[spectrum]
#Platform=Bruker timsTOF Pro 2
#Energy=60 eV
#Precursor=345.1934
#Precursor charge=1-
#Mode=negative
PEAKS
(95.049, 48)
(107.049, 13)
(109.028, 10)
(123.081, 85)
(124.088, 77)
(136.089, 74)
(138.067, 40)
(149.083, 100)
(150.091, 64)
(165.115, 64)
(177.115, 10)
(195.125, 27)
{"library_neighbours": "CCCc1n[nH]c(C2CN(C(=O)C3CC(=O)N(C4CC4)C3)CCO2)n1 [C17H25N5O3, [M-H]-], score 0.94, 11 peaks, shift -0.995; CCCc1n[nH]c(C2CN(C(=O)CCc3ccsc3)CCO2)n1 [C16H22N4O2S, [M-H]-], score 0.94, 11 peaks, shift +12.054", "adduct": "[M-H]-", "neutral_mass": "346.2005", "candidate_formulas": "C10H28ClFN8O2 (-0.3 ppm), C18H26N4O3 (+0.5 ppm), C18H34O2S2 (+1.9 ppm), C12H27N8O2P (+3.5 ppm), C18H31FO3S (+8.3 ppm); 28 CHNOPSFCl formulas within 10 ppm", "formula": "C18H26N4O3", "precursor_ion": "C18H25N4O3-", "fragments": "149.083 C7H9N4-; 124.088 C6H10N3-; 123.081 C8H11O-", "name": "2-(2,5-dimethylfuran-3-yl)-1-[2-(3-propyl-1H-1,2,4-triazol-5-yl)morpholin-4-yl]propan-1-one", "smiles": "CCCc1n[nH]c(C2CN(C(=O)C(C)c3cc(C)oc3C)CCO2)n1"}
